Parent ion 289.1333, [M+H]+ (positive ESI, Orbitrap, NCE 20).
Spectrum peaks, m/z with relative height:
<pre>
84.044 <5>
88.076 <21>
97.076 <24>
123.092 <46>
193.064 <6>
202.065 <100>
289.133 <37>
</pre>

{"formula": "C11H20N4O3S", "precursor_ion": "C11H21N4O3S+", "fragments": "202.065 C7H12N3O2S+; 193.064 C6H13N2O3S+; 123.092 C7H11N2+; 97.076 C5H9N2+; 88.076 C4H10NO+", "neutral_losses": "C4H9NO (morpholine) to 202.065", "smiles": "Cc1nn(C)cc1C(C)NS(=O)(=O)N1CCOCC1"}
